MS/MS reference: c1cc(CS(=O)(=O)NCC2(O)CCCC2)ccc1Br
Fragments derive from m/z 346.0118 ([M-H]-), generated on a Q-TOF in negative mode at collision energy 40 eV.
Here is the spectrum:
abundant: m/z 63.9624,78.9747,91.9807,247.9386
less abundant: m/z 64.9701,78.9178,232.9263,346.0125
